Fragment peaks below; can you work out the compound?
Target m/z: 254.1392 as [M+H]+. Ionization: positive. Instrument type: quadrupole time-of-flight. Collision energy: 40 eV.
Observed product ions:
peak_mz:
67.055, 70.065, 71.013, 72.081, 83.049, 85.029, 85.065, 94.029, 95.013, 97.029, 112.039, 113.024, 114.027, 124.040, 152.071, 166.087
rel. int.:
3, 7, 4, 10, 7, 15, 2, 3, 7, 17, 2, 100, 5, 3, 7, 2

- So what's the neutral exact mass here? 253.1314
- Precursor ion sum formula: C13H20NO4+
- What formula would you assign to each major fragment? 113.024 C5H5O3+; 97.029 C5H5O2+; 85.029 C4H5O2+
- Deduce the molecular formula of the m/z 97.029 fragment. C5H5O2+
- Formula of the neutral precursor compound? C13H19NO4
- Degrees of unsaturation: 5
- Any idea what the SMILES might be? O=C(O)C1CC1C(=O)N(CC1CCOC1)C1CC1
